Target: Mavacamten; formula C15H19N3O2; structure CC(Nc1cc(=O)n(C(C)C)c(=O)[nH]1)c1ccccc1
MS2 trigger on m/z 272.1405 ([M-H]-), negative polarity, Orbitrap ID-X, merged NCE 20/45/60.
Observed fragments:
large (over 30%)	272.1398
medium (5 to 30%)	41.9982 / 168.0777
small (up to 5%)	82.0659 / 83.0247 / 145.0769 / 172.0640 / 187.0874
